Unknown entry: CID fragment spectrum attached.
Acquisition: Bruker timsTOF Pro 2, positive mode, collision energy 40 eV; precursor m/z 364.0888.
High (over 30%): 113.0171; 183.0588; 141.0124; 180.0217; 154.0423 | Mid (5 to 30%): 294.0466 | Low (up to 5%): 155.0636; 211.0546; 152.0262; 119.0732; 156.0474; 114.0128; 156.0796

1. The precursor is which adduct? [M+H]+
2. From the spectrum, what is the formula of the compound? C17H18ClN3O2S
3. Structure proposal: c1ccc(Cl)c2c1N(C(=O)Cc1csc(NC(=O)C(C)C)n1)CC2
